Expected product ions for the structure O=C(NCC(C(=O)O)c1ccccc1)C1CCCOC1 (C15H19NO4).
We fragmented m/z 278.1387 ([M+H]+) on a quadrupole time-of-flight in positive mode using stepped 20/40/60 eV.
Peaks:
> 85.0656 46 <C5H9O+>
> 103.0549 84 <C8H7+>
> 113.0603 55 <C6H9O2+>
> 120.0814 91 <C8H10N+>
> 142.0871 38 <C7H12NO2+>
> 148.0764 71 <C9H10NO+>
> 232.1340 73 <C14H18NO2+>
> 260.1290 100 <C15H18NO3+>
